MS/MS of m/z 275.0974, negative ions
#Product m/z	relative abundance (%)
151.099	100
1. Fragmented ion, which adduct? [M-H]-
2. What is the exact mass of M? 276.1045
3. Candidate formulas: C13H16N4OS (+0.7 ppm), C8H19F2N2O4P (-1.4 ppm), C11H18FN2O3P (+2.8 ppm), C12H20O5S (+5.5 ppm); 25 CHNOPSFCl formulas within 10 ppm
4. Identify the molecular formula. C13H16N4OS
5. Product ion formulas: 151.099 C7H11N4-
6. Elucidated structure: O=C(Cc1cccs1)N1CCCCC1c1nc[nH]n1
7. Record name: 2-(thiophen-2-yl)-1-[2-(1H-1,2,4-triazol-3-yl)piperidin-1-yl]ethan-1-one
8. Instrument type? Bruker timsTOF Pro 2
9. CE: 40 eV
10. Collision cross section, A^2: 171.8
